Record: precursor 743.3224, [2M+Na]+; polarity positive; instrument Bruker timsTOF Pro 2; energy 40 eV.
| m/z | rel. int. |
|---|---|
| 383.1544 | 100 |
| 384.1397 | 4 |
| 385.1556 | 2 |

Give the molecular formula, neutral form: C17H23F3N2O3.
